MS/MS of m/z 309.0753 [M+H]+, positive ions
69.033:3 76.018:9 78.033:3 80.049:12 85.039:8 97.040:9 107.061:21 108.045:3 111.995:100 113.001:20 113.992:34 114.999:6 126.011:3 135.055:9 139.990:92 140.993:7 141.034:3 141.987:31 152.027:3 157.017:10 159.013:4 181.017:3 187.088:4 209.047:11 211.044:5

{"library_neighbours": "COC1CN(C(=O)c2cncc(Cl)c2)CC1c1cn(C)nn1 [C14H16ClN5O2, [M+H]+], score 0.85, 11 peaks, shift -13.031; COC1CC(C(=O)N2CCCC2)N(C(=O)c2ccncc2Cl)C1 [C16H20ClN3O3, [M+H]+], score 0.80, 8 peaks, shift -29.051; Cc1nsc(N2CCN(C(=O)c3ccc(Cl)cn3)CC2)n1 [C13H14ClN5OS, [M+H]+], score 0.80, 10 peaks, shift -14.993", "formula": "C13H13ClN4O3", "precursor_ion": "C13H14ClN4O3+", "fragments": "209.047 C10H10ClN2O+, 139.990 C6H3ClNO+, 111.995 C5H3ClN+, 107.061 C6H7N2+, 80.049 C5H6N+", "groups": "amide; pyridine; pyrazole; aryl chloride", "smiles": "O=C(NC1COCC1Oc1cn[nH]c1)c1cncc(Cl)c1", "instrument": "Bruker timsTOF Pro 2", "collision_energy": "40 eV", "ccs": "172.2"}
